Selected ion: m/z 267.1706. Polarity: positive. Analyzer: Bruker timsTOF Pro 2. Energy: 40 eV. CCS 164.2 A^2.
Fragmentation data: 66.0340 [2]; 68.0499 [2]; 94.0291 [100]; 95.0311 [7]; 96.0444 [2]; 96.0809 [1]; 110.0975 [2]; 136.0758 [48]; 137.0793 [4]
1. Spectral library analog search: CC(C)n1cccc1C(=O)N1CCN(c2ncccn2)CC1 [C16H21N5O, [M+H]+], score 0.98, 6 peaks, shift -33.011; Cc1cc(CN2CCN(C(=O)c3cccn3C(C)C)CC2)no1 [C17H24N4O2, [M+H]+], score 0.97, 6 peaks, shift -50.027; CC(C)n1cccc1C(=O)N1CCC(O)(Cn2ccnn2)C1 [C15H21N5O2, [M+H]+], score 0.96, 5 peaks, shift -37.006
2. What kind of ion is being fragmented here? [M+H]+
3. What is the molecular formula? C14H22N2O3
4. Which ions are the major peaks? 136.0758 C8H10NO+; 94.0291 C5H4NO+
5. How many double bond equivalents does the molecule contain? 5
6. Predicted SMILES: CC(C)n1cccc1C(=O)NCC1(O)CCOCC1
